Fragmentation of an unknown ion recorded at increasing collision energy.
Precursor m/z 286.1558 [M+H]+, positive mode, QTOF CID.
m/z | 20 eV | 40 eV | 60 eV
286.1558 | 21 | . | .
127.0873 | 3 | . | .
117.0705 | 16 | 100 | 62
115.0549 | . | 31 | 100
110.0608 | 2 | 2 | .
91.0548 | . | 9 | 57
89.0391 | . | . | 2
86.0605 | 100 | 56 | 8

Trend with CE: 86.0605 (C4H8NO+) dominant early, 115.0549 (C9H7+) dominant late.
Identify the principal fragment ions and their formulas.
117.0705 C9H9+; 115.0549 C9H7+; 91.0548 C7H7+; 86.0605 C4H8NO+
Elemental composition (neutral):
C16H19N3O2
Any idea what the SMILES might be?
CCc1onc(C)c1NC(=O)NC1Cc2ccccc2C1
